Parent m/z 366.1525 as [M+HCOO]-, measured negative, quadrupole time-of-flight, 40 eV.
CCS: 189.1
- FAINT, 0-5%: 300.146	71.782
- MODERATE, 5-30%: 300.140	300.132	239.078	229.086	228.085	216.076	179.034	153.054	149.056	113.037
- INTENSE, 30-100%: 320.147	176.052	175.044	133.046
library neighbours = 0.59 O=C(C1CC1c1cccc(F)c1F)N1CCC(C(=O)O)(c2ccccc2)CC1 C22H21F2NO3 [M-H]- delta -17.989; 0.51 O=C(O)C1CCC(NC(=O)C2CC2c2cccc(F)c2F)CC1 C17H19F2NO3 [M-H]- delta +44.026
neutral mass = 321.1540
candidate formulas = C18H21F2NO2 (+0.8 ppm), C13H22ClF2N5 (+3.5 ppm), C24H19N (+7.9 ppm), C10H22F3N3O5 (+9.8 ppm); 31 CHNOPSFCl formulas within 10 ppm
formula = C18H21F2NO2
precursor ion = C19H22F2NO4-
fragments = 320.147 C18H20F2NO2-; 300.140 C18H19FNO2-; 176.052 C10H7FNO-; 175.044 C10H6FNO-; 133.046 C9H6F-
smiles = c1ccc(C2CC2C(=O)NC2C3CCOC3C2(C)C)c(F)c1F
